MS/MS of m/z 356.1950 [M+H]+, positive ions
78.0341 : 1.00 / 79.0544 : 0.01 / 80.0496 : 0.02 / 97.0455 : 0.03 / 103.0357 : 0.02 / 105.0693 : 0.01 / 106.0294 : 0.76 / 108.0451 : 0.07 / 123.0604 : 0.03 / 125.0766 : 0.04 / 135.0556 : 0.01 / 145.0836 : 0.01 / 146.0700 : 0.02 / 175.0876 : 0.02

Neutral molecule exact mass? 355.1871
Candidate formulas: C13H22FN9O2 (-0.9 ppm), C18H24F3N3O (+1.6 ppm), C16H21N9O (+2.3 ppm), C16H29N5S2 (+3.6 ppm), C14H31Cl2N5O (-8.0 ppm); 43 CHNOPSFCl formulas within 10 ppm
Give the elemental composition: C18H24F3N3O
Fragment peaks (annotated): 125.0766 C8H10F+, 108.0451 C6H6NO+, 106.0294 C6H4NO+, 78.0341 C5H4N+
Groups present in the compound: amide, secondary amine, pyridine, pyrrolidine, trifluoromethyl
Predicted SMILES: O=C(c1cccnc1)N1CCC(NCC2CCC(C(F)(F)F)CC2)C1
Instrument: Bruker timsTOF Pro 2
Energy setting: 60 eV
Collision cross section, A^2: 187.9
